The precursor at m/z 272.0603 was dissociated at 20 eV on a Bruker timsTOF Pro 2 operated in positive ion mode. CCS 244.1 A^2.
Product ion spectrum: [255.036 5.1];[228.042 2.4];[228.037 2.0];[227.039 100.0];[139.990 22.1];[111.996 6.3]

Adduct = [M+H]+
Neutral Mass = 271.0524
Candidate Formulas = C6H8F3N5O4 (+0.7 ppm), C11H11ClFN3O2 (+2.4 ppm), C9H16ClFNO3P (-3.7 ppm), C10H14N3O2PS (-5.2 ppm); 32 CHNOPSFCl formulas within 10 ppm
Formula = C11H11ClFN3O2
Neutral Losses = CH3NO (formamide (or NH3 + CO)) to 227.039
Rdbe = 7
Smiles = NC(=O)C1CC(F)CN1C(=O)c1ccc(Cl)cn1
